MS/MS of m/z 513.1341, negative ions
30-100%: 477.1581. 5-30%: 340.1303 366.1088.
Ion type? [M+Cl]-. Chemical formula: C25H23FN4O5. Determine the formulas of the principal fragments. 477.1581 C25H22FN4O5-; 366.1088 C19H16N3O5-; 340.1303 C18H18N3O4-. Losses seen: ClH (hydrogen chloride) to 477.1581. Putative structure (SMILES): COc1ccc(CCn2c(=O)c3ncccc3n(CC(=O)Nc3ccc(F)cc3)c2=O)cc1OC. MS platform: Orbitrap ID-X. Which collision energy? NCE 20.
